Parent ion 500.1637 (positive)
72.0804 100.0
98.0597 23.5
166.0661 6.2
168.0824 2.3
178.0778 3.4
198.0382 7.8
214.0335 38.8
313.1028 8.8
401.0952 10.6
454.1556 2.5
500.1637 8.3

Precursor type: [M+H]+. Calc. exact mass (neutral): 499.1553. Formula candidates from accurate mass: C23H25F4N3O3S (+2.3 ppm), C16H33F3N3O5PS2 (+2.6 ppm), C15H30FNO16 (+3.1 ppm), C17H34Cl2F3N5S2 (-4.1 ppm); 190 CHNOPSFCl formulas within 5 ppm. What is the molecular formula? C23H25F4N3O3S. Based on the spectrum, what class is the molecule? Organic acids and derivatives > Carboxylic acids and derivatives > Amino acids, peptides, and analogues. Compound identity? PFI-2. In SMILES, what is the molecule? O=C(C(Cc1cccc(C(F)(F)F)c1)NS(=O)(=O)c1cc(F)c2c(c1)CCNC2)N1CCCC1. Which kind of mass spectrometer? Orbitrap ID-X. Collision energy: 30% (normalized).
